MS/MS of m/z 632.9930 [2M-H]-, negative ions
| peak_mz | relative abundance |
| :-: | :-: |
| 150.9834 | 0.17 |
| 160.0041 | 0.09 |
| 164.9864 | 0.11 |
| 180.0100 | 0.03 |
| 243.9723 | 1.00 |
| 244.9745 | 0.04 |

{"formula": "C9H10F3NO4S2", "fragments": "150.9834 C5H2F3S-", "smiles": "N(C)(CCC(=O)O)S(=O)(=O)c1ccc(C(F)(F)F)s1", "instrument": "Bruker timsTOF Pro 2", "collision_energy": "60 eV", "ccs": "219.7"}
